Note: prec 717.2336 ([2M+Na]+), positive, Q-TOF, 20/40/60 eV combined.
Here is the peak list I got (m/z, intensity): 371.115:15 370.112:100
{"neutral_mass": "347.1216", "formula": "C16H18FN5OS"}
